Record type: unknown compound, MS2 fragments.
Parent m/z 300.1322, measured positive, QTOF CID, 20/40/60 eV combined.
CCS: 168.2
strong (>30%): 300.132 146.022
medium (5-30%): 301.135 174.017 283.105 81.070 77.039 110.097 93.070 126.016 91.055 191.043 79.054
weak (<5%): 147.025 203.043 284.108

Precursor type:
[M+H]+
Elemental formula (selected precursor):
C14H17F3N3O+
The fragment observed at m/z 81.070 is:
C6H9+
Elemental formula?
C14H16F3N3O
What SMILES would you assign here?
NC1CN(C(=O)c2cc(C(F)(F)F)ccn2)CC12CCC2
